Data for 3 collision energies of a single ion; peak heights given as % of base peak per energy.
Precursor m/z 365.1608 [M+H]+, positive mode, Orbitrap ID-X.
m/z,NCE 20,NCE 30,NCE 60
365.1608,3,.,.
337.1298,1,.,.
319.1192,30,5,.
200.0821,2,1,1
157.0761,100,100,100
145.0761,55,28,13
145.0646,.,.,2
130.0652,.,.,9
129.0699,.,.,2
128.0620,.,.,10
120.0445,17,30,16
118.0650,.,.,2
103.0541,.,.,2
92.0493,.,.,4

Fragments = 319.1192 C18H15N4O2+, 157.0761 C10H9N2+, 145.0761 C9H9N2+, 120.0445 C7H6NO+
Formula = C20H20N4O3
Smiles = c1cc(CNC(=O)Nc2ccc(C(=O)OCC)cc2)ccc1-n1cccn1
